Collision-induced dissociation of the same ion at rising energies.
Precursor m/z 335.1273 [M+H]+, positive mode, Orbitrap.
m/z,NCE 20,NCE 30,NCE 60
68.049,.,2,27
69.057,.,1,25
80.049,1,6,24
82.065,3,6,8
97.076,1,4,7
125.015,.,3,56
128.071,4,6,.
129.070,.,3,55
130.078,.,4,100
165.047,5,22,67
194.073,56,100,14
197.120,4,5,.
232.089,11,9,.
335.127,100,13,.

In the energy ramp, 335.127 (C16H20ClN4O2+) starts as the base peak and 130.078 (C10H10+) ends as it.
- What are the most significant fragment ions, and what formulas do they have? 194.073 C11H13ClN+, 165.047 C10H10Cl+, 130.078 C10H10+, 129.070 C10H9+, 125.015 C7H6Cl+, 80.049 C5H6N+, 69.057 C4H7N+, 68.049 C4H6N+
- Give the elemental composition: C16H19ClN4O2
- Output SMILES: O=C(O)Cn1cc(CCN2CCCC2c2cccc(Cl)c2)nn1
